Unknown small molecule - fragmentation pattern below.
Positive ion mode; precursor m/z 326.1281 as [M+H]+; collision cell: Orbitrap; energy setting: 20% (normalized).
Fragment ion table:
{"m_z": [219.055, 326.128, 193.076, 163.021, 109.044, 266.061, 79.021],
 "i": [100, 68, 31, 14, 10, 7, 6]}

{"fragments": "266.061 C19H8NO+, 219.055 C14H7N2O+, 193.076 C13H9N2+", "formula": "C21H15N3O", "smiles": "Cc1ccccc1NC(=O)c1cc(C#N)c2c3ccccc3ccn12", "name": "1-cyano-N-(2-methylphenyl)pyrrolo[2,1-a]isoquinoline-3-carboxamide"}
